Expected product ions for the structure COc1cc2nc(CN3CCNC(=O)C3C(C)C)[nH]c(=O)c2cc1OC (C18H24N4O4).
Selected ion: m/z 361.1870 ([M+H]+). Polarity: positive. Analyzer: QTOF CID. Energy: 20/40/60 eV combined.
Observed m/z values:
mz,intensity,formula
127.123,445,C7H15N2+
189.067,101,C10H9N2O2+
192.066,151,
207.077,100,C10H11N2O3+
219.077,350,C11H11N2O3+
262.119,246,C13H16N3O3+
333.193,999,C17H25N4O3+
361.188,475,C18H25N4O4+
